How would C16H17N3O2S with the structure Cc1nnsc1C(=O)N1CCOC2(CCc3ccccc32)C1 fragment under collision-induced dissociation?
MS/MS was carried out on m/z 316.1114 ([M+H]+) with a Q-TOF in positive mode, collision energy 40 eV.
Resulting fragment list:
- Large (>30%): 129.0704 [C10H9+]
- Medium (5-30%): 117.0705 [C9H9+], 119.0863 [C9H11+], 127.0547 [C10H7+], 128.0627 [C10H8+], 147.0812 [C10H11O+], 155.0403, 188.1078 [C12H14NO+], 316.1125 [C16H18N3O2S+]
- Small (<5%): 70.0297 [C3H4NO+], 91.0551 [C7H7+], 101.0175 [C3H5N2S+], 145.0653 [C10H9O+], 165.0698, 184.0351, 216.1036 [C13H14NO2+]
Ion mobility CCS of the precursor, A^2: 169.2
